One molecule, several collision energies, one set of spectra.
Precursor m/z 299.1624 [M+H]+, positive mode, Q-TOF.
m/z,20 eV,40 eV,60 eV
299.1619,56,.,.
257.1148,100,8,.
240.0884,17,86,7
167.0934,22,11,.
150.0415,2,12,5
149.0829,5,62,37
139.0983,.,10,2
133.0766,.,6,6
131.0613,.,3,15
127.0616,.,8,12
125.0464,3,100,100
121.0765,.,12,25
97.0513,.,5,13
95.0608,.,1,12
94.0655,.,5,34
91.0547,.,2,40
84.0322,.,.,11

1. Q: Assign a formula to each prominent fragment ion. 257.1148 C12H13N6O+, 240.0884 C12H10N5O+, 150.0415 C5H4N5O+, 131.0613 C8H7N2+, 97.0513 C3H5N4+, 91.0547 C7H7+
2. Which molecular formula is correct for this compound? C15H18N6O
3. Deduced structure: Cc1ccc(-c2noc(-c3c(NC(C)C)n[nH]c3N)n2)cc1
4. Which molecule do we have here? 4-[3-(4-methylphenyl)-1,2,4-oxadiazol-5-yl]-N3-(propan-2-yl)-1H-pyrazole-3,5-diamine
